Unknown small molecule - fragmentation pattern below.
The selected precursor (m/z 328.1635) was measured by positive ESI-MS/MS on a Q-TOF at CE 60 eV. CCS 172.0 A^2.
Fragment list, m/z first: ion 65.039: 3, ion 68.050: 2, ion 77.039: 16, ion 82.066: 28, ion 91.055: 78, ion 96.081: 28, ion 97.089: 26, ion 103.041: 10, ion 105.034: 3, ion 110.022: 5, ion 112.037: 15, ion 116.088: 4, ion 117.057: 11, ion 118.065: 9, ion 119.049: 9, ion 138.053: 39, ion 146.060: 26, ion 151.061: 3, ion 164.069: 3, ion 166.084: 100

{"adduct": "[M+H]+", "formula": "C16H20F3N3O", "smiles": "COc1ccc(CNC2CCC(C(F)(F)F)N(C)C2)cc1C#N"}
